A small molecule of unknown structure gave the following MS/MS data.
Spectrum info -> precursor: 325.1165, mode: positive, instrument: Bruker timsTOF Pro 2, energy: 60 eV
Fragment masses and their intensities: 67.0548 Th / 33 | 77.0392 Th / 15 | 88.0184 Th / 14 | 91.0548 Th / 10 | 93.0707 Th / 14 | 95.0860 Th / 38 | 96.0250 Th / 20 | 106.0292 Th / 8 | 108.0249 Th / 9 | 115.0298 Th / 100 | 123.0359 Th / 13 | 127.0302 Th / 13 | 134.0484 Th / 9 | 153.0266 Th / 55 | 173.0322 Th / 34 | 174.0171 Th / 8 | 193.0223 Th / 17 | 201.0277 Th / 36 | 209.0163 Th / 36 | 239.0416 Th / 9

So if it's [M+H]+, the molecule itself is 325.1165 - 1.0073 = 324.1092 Da.
63 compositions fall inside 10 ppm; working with C16H15F3N2O2 (+2.0 ppm; RDBE 9).
Subformula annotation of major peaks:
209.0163 C9H3F2N2O2+, loss of C7H13F
201.0277 C8H4F3N2O+, loss of C8H12O
173.0322 C7H4F3N2+, loss of C9H12O2
95.0860 C7H11+, loss of C9H5F3N2O2
67.0548 C5H7+, loss of C11H9F3N2O2
Final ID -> O=C(Nc1cccc2oc(C(F)(F)F)nc12)C(C1CC1)C1CC1 | C16H15F3N2O2
